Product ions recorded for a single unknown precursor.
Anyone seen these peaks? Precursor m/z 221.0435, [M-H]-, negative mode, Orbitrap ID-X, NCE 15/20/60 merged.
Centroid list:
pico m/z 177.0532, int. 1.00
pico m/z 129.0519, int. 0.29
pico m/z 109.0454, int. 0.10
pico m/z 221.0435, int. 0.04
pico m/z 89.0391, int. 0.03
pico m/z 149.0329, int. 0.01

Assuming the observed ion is [M-H]-, M is 221.0435 + 1.0073 = 222.0508 Da.
For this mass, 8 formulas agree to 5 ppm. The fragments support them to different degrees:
C9H9F3O3 +1.8 ppm, 99%
C7H6N6O3 +2.9 ppm, 72%
C12H11FOS -3.1 ppm, 10%
C7H14N2O2S2 +5.0 ppm, 70%
m/z 129.0519 is explained by C9H9F3O3 as C7H7F2-; no subformula of C7H6N6O3 matches it.
The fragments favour C9H9F3O3 (+1.8 ppm; RDBE 4).
Major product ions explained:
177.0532 C8H8F3O-, loss of carbon dioxide (CO2)
129.0519 C7H7F2-, loss of C2HFO3
89.0391 C7H5-, loss of C2H3F3O3
Fragment-to-structure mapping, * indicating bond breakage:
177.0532 *c1c(C(F)(F)F)coc1C(C)C
Identified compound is 2-(propan-2-yl)-4-(trifluoromethyl)furan-3-carboxylic acid; C9H9F3O3; CC(C)c1occ(C(F)(F)F)c1C(=O)O
